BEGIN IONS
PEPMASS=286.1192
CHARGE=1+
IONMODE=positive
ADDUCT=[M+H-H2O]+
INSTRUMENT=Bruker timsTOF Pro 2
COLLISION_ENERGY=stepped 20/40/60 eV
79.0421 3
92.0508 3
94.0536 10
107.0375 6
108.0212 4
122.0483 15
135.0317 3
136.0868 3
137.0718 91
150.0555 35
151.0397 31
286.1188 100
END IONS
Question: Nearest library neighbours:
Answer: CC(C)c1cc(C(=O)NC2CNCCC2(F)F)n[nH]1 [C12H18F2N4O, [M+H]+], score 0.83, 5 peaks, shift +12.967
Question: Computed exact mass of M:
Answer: 303.1219
Question: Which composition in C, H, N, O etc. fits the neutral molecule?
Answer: C15H17N3O4
Question: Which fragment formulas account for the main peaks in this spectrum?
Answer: 151.0397 C8H7O3+, 150.0555 C8H8NO2+, 137.0718 C7H9N2O+, 122.0483 C6H6N2O+, 108.0212 C4H2N3O+, 107.0375 C6H5NO+, 94.0536 C5H6N2+
Question: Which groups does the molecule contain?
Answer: carboxylic acid, amide, methoxy, benzene ring, pyrazole
Question: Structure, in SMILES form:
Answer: COc1cc(NC(=O)c2cc(C(C)C)[nH]n2)ccc1C(=O)O
